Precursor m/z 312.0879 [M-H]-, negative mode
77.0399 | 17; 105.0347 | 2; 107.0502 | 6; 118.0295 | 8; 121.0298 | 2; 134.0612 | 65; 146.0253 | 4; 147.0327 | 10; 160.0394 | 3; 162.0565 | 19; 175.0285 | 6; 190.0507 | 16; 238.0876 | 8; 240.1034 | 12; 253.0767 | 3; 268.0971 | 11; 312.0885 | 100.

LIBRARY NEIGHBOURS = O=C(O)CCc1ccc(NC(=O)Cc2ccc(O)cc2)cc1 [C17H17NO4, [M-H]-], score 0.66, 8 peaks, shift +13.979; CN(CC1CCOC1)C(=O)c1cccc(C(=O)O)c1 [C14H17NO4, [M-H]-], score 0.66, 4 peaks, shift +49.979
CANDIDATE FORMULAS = C17H15NO5 (+0.5 ppm), C9H19N3O7S (+2.6 ppm), C10H17F6NOS (+5.3 ppm), C6H16F4N5O3P (+7.9 ppm), C8H17F5N3O2P (-8.6 ppm); 52 CHNOPSFCl formulas within 10 ppm
FORMULA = C17H15NO5
PRECURSOR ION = C17H14NO5-
SMILES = CN(Cc1ccc2c(c1)OCO2)C(=O)c1cccc(C(=O)O)c1
INSTRUMENT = Bruker timsTOF Pro 2
COLLISION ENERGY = 20/40/60 eV combined
CCS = 178.2
